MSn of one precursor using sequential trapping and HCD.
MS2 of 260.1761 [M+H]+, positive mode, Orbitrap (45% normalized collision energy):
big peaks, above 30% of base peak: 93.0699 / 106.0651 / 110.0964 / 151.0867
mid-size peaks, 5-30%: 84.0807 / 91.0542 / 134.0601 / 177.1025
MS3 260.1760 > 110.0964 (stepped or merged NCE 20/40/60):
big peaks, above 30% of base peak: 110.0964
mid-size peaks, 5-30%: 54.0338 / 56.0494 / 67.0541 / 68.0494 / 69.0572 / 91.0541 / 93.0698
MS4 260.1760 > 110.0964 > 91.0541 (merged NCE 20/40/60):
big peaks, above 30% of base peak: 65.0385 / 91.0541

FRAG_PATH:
C15H22N3O+ -(C8H10N2O)-> C7H12N+ -(H5N)-> C7H7+
1. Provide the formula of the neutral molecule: C15H21N3O
2. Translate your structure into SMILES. O=C(CCc1ccncc1)NC1CC2CCC(C1)N2
